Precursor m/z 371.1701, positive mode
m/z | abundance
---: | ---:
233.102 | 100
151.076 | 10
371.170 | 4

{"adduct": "[M+H]+", "formula": "C17H21F3N4O2", "smiles": "COc1ccc(CN(C)c2nc(N(C)C)cc(C(F)(F)F)n2)c(OC)c1", "instrument": "Bruker timsTOF Pro 2", "collision_energy": "20 eV", "ccs": "180.0"}
